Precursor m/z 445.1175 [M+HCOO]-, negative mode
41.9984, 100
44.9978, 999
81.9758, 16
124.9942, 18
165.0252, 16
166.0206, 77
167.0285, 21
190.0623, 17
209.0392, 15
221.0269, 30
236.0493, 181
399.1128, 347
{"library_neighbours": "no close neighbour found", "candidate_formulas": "C22H17ClN6 (-2.6 ppm), C16H22Cl2N6O2 (+2.9 ppm), C19H20N4O4S (-3.1 ppm), C13H24F4O7S (+3.5 ppm); 88 CHNOPSFCl formulas within 5 ppm", "formula": "C19H20N4O4S", "groups": "amide, lactam, methoxy, thioether, benzene ring", "smiles": "COc1cccc(CNC(=O)Cn2ncc3c(c2=O)N(C2CC2)C(=O)CS3)c1", "instrument": "Orbitrap ID-X, MSn scans merged into one pseudo-MS2", "collision_energy": "NCE 15/20/40/60 merged"}
